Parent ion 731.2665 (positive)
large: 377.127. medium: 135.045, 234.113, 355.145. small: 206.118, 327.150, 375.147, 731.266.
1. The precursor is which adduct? [2M+Na]+
2. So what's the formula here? C20H19FN2O3
3. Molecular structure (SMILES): O=C(COc1ccccc1F)N1c2ccccc2NC(=O)C12CCCC2
4. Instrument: Bruker timsTOF Pro 2
5. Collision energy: stepped 20/40/60 eV
6. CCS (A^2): 255.2
